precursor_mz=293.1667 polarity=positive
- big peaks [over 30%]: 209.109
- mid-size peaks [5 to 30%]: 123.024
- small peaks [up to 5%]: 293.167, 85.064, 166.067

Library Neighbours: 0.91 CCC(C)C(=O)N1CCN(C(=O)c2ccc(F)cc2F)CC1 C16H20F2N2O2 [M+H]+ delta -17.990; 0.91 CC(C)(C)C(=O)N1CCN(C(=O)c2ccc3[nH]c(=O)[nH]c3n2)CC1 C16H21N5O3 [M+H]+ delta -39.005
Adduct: [M+H]+
Formula: C16H21FN2O2
Fragments: 209.109 C11H14FN2O+; 123.024 C7H4FO+
Smiles: CCC(C)C(=O)N1CCN(C(=O)c2ccc(F)cc2)CC1
Instrument: Bruker timsTOF Pro 2
Collision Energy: 20 eV
Ccs: 171.9
